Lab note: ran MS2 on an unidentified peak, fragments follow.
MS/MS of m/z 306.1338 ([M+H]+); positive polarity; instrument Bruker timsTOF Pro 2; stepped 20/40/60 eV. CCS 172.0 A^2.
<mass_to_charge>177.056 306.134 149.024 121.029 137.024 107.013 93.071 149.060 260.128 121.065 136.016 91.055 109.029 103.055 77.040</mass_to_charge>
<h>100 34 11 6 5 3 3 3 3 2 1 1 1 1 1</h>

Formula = C16H19NO5
Smiles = CC1(C(=O)O)CCN(C(=O)c2ccc3c(c2)OCCCO3)C1
